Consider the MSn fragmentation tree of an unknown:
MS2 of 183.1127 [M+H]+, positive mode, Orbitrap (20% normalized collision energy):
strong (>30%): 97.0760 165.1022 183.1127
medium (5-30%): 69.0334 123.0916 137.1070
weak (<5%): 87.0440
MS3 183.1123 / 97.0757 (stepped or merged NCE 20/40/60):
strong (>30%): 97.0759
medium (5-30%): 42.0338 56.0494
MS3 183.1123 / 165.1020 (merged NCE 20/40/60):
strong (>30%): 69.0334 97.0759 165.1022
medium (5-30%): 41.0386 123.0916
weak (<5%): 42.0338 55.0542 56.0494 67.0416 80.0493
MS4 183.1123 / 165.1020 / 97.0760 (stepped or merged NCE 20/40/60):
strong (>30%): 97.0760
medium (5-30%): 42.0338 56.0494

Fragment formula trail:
C9H15N2O2+, minus C4H6O2 gives C5H9N2+
C9H15N2O2+, minus H2O gives C9H13N2O+, minus C4H4O gives C5H9N2+
1. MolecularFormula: C9H14N2O2
2. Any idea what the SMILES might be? Cc1cc(C)n(C(C)CC(=O)O)n1
